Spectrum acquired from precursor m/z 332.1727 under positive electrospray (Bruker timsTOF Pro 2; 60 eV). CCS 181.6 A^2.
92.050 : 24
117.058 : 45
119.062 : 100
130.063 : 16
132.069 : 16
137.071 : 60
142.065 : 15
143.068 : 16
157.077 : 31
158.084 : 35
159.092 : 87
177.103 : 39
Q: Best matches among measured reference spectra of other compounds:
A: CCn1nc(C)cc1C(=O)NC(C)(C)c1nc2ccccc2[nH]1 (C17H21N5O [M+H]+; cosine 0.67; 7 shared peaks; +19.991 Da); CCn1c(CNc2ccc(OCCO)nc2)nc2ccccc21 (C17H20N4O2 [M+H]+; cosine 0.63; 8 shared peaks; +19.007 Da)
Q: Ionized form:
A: [M+H]+
Q: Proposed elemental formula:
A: C16H21N5O3
Q: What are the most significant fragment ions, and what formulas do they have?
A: 177.103 C10H13N2O+, 159.092 C10H11N2+, 137.071 C7H9N2O+, 119.062 C7H7N2+, 117.058 C8H7N+
Q: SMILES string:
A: Cn1c(N2CCC(Nc3ccnc(CO)c3)C2)cc(=O)n(C)c1=O
